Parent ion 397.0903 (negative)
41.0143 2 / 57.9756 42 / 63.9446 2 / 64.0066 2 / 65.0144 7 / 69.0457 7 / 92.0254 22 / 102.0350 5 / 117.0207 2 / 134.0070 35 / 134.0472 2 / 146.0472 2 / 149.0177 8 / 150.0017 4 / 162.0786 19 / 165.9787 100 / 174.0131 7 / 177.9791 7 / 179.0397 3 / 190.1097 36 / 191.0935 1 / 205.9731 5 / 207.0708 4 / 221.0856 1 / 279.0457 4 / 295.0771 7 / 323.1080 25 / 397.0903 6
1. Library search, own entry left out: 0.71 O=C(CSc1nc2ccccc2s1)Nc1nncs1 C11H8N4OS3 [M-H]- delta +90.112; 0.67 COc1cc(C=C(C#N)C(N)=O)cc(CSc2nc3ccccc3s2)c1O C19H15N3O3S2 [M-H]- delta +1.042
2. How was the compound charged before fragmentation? [M-H]-
3. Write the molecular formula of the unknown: C18H18N6OS2
4. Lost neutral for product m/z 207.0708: C9H6N2OS
5. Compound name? 2-(1,3-benzothiazol-2-ylsulfanyl)-N-[5-cyano-2-(diethylamino)-4-pyrimidinyl]acetamide
6. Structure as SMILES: CCN(CC)c1ncc(C#N)c(NC(=O)CSc2nc3ccccc3s2)n1
7. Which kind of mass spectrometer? Orbitrap ID-X, MSn scans merged into one pseudo-MS2
8. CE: NCE 20/30/40/60 merged
